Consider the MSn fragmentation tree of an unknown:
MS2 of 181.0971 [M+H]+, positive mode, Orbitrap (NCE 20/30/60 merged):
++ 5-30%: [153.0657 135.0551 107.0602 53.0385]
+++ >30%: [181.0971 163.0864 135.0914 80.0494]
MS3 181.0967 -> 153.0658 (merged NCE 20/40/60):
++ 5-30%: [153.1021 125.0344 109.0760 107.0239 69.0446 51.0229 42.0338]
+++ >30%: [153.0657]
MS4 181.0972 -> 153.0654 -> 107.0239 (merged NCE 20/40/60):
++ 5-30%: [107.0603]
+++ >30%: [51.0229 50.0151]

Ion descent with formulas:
C9H13N2O2+ -(C2H4)-> C7H9N2O2+ -(C2H6O)-> C5H3N2O+
Molecular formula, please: C9H12N2O2. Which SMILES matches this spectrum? CCn1cc(C(=O)O)c(C2CC2)n1. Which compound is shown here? 3-cyclopropyl-1-ethyl-1H-pyrazole-4-carboxylic acid.
